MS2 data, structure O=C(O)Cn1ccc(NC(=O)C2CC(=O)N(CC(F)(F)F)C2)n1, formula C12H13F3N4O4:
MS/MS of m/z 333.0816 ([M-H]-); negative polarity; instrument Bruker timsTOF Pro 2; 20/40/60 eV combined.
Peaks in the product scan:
Mass,intensity,Annotation
333.0817,239,C12H12F3N4O4-
269.0856,999,C11H11F2N4O2-
209.0541,131,C7H8F3N2O2-
190.0610,137,C9H8N3O2-
189.0481,180,C7H7F2N2O2-
178.0625,850,C8H8N3O2-
172.0216,72,C7H4F2NO2-
160.0214,40,C6H4F2NO2-
152.0153,27,C7H3FNO2-
150.0670,217,C7H8N3O-
134.0356,33,C6H4N3O-
110.0238,28,C5H4NO2-
98.0239,552,C4H4NO2-
